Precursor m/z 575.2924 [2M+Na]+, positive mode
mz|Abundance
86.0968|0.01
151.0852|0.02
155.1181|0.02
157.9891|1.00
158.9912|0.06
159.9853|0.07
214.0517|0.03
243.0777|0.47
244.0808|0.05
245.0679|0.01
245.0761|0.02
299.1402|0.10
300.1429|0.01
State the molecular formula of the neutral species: C12H24N2O3S
Canonical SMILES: CCN(C(=O)NCCS(=O)(=O)C(C)(C)C)C1CC1
Which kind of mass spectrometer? Bruker timsTOF Pro 2
Collision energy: 60 eV
CCS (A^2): 233.8
